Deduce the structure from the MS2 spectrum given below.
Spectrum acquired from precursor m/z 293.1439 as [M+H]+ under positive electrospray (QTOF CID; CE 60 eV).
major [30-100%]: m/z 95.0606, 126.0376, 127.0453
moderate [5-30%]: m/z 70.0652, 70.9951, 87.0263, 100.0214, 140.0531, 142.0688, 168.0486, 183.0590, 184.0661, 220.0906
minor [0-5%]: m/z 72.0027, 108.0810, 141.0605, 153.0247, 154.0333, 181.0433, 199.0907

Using [M+H]+, the arithmetic 293.1439 - 1.0073 gives 292.1366 Da for M.
10 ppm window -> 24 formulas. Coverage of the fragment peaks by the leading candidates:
C11H21FN4O2S -1.0 ppm, 91%
C12H25N2O2PS -2.8 ppm, 92%
C14H20N4OS +2.9 ppm, 92%
C13H25ClN2OS -3.4 ppm, 87%
C11H24N4OS2 -8.7 ppm, 84%
Rather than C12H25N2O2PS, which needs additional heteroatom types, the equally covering C14H20N4OS is selected (+2.9 ppm, RDBE 7).
Observed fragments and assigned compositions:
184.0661 C8H12N2OS+, loss of C6H9N2
183.0590 C8H11N2OS+, loss of C6H10N2
168.0486 C8H10NOS+, loss of C6H11N3
142.0688 C7H12NS+, loss of C7H9N3O
127.0453 C6H9NS+, loss of C8H12N3O
126.0376 C6H8NS+, loss of C8H13N3O
95.0606 C5H7N2+, loss of C9H14N2OS
Spectrum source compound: Cc1nc(C(C)C)sc1C(=O)N(C)Cc1cnn(C)c1, C14H20N4OS.
